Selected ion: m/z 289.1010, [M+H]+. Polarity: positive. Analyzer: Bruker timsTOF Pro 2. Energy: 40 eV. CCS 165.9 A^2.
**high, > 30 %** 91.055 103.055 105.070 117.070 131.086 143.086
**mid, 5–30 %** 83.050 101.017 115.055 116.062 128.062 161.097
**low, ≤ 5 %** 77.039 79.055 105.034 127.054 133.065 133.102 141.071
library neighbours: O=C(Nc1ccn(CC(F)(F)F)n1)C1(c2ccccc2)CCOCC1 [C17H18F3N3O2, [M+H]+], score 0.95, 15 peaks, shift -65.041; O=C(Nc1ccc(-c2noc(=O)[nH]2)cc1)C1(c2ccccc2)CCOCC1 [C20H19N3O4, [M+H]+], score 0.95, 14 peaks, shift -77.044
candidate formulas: C23H12 (-0.6 ppm), C15H16N2O2S (+1.6 ppm), C10H17ClN6S (+4.6 ppm), C7H15ClF2N6O2 (+8.4 ppm), C17H14F2O2 (-8.5 ppm); 44 CHNOPSFCl formulas within 10 ppm
formula: C15H16N2O2S
class: Benzenoids > Benzene and substituted derivatives
smiles: O=C(Nc1nccs1)C1(c2ccccc2)CCOCC1
